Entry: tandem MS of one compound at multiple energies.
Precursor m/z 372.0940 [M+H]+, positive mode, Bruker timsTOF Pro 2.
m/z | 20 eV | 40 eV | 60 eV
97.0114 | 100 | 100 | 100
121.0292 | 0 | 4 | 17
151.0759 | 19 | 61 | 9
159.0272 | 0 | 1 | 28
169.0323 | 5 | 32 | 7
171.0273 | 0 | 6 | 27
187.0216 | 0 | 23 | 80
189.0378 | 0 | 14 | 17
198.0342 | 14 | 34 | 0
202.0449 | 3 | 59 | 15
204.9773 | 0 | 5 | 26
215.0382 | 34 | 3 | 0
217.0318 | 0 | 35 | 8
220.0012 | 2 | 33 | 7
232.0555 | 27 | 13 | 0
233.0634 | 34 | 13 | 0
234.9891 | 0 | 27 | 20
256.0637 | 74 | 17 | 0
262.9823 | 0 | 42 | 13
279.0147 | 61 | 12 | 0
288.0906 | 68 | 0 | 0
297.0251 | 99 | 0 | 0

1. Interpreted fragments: 297.0251 C13H13O4S2+, 288.0906 C12H18NO5S+, 279.0147 C13H11O3S2+, 262.9823 C12H7O3S2+, 256.0637 C11H14NO4S+, 215.0382 C9H11O4S+, 121.0292 C7H5O2+, 97.0114 C5H5S+
2. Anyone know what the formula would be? C16H21NO5S2
3. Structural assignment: COCCN(Cc1cccs1)S(=O)(=O)c1ccc(OC)c(OC)c1
